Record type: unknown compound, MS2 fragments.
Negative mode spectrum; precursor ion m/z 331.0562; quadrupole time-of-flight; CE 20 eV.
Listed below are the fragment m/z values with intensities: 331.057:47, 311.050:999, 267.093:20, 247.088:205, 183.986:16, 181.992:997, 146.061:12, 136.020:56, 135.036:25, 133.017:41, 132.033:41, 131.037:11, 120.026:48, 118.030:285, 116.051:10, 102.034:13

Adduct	[M-H]-
Formula	C16H13FN2O3S
Smiles	N#Cc1ccc(S(=O)(=O)NC2c3ccccc3CC2O)c(F)c1
